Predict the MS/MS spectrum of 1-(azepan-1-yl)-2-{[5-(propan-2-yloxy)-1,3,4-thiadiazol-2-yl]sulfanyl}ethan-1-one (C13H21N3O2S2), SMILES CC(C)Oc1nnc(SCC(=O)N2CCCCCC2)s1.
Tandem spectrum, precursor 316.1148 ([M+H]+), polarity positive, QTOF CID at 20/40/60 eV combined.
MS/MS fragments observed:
large, > 30 %: 100.1124 [C6H14N+], 174.9636 [C4H3N2O2S2+], 274.0682 [C10H16N3O2S2+]
medium, 5–30 %: 71.0240, 98.0969 [C6H12N+], 144.0847 [C7H14NS+], 146.9687 [C3H3N2OS2+], 172.0797 [C8H14NOS+], 176.9595, 217.0106 [C7H9N2O2S2+], 276.0648, 316.1153 [C13H22N3O2S2+]
